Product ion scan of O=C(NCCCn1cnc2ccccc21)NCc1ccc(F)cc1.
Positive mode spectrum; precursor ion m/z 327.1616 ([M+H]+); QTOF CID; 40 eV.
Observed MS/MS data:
strong (>30%): 109.0451 [C7H6F+]
medium (5-30%): 209.1092 [C11H14FN2O+] 189.1027 [C11H13N2O+] 132.0449 [C8H6NO+]
weak (<5%): 202.0982 [C11H12N3O+] 119.0603 [C7H7N2+]
